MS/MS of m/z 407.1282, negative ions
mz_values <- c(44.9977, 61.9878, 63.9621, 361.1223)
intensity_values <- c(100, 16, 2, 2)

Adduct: [M+HCOO]-
Formula: C18H22N2O4S
Smiles: N1(C(C)=O)CC2(C1)C(C(=O)N1CCc3ccccc3C1)CCS2(=O)=O
Instrument: Orbitrap ID-X
Collision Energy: NCE 15/20/60 merged
